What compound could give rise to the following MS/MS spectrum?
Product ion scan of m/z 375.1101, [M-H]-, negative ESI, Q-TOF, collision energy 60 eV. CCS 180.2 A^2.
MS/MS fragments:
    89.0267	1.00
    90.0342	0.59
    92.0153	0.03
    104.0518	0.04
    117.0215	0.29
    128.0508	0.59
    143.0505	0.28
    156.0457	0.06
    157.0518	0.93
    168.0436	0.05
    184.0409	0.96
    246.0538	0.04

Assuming [M-H]-, subtracting the adduct gives 375.1101 + 1.0073 = 376.1174 Da for the neutral.
Neutral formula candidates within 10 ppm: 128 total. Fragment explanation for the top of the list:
C20H16N4O4 +0.6 ppm, 100%
C18H18F2N4OS +1.2 ppm, 100%
C13H16N10O2S -1.2 ppm, 99%
C13H22ClN6O3P -1.5 ppm, 100%
C17H17FN4O5 -2.4 ppm, 100%
Tied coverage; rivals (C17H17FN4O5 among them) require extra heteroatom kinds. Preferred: C20H16N4O4, +0.6 ppm, RDBE 15.
Peak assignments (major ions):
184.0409 C11H6NO2-, loss of C9H9N3O2
157.0518 C8H5N4-, loss of C12H10O4
156.0457 C10H6NO-, loss of C10H9N3O3
143.0505 C10H7O-, loss of C10H8N4O3
128.0508 C9H6N-, loss of C11H9N3O4
Explained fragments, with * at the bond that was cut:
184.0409 *Oc1ccc(NC(*)=O)c2ccccc12
156.0457 *Nc1ccc(O*)c2ccccc12
143.0505 *Oc1ccc(*)c2ccccc12
Our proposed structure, Cn1nnc2cc(C(=O)Nc3ccc(OCC(=O)O)c4ccccc34)ccc21, matches the formula C20H16N4O4.
